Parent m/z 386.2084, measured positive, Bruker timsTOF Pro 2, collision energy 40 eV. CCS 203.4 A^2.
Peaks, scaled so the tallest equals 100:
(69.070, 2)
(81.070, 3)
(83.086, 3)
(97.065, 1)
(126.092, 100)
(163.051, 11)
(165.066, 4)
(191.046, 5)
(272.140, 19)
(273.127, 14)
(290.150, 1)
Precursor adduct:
[M+H]+
Which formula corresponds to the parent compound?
C21H27N3O4
Inferred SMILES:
Cn1c(=O)oc2cc(NC(=O)C3CCC(NC(=O)C4CCCC4)CC3)ccc21
Title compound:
4-cyclopentaneamido-N-(3-methyl-2-oxo-2,3-dihydro-1,3-benzoxazol-6-yl)cyclohexane-1-carboxamide
